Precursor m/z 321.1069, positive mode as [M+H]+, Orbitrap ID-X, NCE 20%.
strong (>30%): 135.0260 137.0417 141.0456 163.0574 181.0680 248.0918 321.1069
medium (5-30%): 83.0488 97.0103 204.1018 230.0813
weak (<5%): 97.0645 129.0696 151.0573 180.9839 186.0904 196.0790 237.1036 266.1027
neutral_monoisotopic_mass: 320.0995
Candidate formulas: C16H17FN2O2S (+0.5 ppm), C24H13F (-1.6 ppm), C13H15F3N2O4 (+3.8 ppm); 32 CHNOPSFCl formulas within 5 ppm
MolecularFormula: C16H17FN2O2S
Top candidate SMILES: c1ccsc1C(NC(=O)c1cncc(F)c1)C1CCOCC1
